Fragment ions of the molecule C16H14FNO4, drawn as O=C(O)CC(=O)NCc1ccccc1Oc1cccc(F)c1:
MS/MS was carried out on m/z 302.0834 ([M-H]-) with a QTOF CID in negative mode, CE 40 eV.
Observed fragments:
110.0403 100
110.9899 5
111.0245 4
152.0512 55
187.0562 7
214.0710 4
CCS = 261.5
